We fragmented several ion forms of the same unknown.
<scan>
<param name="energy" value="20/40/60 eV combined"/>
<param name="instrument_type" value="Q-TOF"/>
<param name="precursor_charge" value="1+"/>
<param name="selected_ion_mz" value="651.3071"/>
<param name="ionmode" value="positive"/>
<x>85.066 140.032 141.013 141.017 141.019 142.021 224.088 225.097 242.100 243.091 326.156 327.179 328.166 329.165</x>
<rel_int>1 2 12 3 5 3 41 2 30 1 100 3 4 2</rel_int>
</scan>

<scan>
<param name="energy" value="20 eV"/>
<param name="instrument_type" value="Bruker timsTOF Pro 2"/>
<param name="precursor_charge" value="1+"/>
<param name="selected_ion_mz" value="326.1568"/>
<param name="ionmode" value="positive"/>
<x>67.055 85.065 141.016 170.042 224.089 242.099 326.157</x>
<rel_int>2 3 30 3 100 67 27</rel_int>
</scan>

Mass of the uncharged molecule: 325.1499 from 651.3071 as [2M+H]+, 325.1495 from 326.1568 as [M+H]+.
1. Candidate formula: C17H21F2NO3
2. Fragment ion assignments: from the [M+H]+ precursor, 242.099 C12H14F2NO2+; 224.089 C12H12F2NO+; 141.016 C7H3F2O+; 85.065 C5H9O+
3. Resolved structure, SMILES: O=C(c1cccc(F)c1F)N1CCC(OC2CCOCC2)CC1
